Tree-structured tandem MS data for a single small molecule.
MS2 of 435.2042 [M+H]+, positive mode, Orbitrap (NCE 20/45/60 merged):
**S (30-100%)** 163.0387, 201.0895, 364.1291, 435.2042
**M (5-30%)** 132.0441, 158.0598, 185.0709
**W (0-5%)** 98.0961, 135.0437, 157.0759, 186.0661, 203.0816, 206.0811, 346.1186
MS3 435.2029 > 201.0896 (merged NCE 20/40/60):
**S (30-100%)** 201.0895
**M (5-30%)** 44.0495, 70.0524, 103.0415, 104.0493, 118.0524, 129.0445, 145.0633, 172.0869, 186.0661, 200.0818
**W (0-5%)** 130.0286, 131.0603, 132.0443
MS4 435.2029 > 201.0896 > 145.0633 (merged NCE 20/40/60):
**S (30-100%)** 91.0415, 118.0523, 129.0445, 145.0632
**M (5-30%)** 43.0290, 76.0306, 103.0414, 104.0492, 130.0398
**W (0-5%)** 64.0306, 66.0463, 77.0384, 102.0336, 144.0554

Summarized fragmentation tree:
C24H27N4O4+ -(C13H16NO3)-> C11H11N3O+ -(C3H4O)-> C8H7N3+
Neutral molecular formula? C24H26N4O4
Inferred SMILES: COC(=O)c1ccc(C(=O)NCc2nn(CCN3CCCC3)c(=O)c3ccccc23)cc1
